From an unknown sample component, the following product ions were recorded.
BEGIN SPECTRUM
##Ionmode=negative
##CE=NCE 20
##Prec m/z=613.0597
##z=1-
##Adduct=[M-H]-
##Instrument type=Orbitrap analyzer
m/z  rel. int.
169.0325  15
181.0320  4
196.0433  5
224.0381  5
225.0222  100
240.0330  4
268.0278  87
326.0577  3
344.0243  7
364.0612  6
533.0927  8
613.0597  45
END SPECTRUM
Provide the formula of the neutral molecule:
C29H24Cl2N2O7S
Output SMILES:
CS(=O)(=O)c1cccc(CC(NC(=O)c2c(Cl)cc3c(c2Cl)CCN(C(=O)c2ccc4ccoc4c2)C3)C(=O)O)c1
State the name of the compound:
Lifitegrast
